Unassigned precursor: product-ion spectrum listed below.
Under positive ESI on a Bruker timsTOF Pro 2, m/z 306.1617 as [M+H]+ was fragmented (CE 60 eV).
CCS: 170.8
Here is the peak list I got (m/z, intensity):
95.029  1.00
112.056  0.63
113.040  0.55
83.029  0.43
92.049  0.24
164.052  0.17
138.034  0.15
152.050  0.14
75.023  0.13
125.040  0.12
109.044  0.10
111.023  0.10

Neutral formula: C16H20FN3O2. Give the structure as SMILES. CCCc1noc(CNc2cc(F)ccc2OCC2CC2)n1.
